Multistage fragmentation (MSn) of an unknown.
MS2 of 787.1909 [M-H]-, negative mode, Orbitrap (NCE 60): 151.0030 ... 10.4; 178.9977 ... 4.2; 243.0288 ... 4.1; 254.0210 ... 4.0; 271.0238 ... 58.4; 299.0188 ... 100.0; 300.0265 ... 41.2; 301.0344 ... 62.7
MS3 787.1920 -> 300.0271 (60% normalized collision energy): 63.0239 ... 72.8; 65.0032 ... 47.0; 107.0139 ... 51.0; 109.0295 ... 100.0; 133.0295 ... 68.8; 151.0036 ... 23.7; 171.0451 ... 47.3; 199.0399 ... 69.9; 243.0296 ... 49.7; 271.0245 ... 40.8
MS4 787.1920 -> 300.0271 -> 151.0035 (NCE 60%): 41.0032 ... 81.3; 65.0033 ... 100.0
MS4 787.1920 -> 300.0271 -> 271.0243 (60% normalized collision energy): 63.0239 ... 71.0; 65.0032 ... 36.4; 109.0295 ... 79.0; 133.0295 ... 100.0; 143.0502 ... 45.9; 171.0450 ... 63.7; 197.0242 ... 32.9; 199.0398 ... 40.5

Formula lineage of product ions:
C33H39O22- -(C18H31O15)-> C15H8O7- -(CHO)-> C14H7O6-
FORMULA	C33H40O22
NP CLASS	Shikimates and Phenylpropanoids; Flavonoids; Flavonols
SMILES	O=c1c(OC2OC(CO)C(O)C(O)C2O)c(-c2ccc(O)c(O)c2)oc2cc(OC3OC(COC4OC(CO)C(O)C(O)C4O)C(O)C(O)C3O)cc(O)c12
NAME	Quercetin 3-O-beta-D-glucose-7-O-beta-D-gentiobioside
REPORTED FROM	Gleditsia triacanthos
